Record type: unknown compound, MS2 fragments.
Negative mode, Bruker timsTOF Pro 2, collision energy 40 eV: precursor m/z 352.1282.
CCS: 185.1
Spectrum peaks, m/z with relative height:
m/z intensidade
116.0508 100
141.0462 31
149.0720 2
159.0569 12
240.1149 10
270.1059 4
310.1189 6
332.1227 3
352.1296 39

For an [M-H]- ion, the uncharged species has mass 352.1282 + 1.0073 = 353.1355 Da.
Mass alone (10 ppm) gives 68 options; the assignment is C17H18F3N3O2, error +1.0 ppm, RDBE 9.
So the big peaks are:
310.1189 C15H15F3N3O-, loss of ketene (C2H2O)
159.0569 C9H7N2O-, loss of C8H10F3NO
141.0462 C9H5N2-, loss of C8H12F3NO2
116.0508 C8H6N-, loss of C9H11F3N2O2
The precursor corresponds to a C17H18F3N3O2 species with structure CC(=O)N1CC(NC(=O)c2ccc3[nH]ccc3c2)CCC1C(F)(F)F.
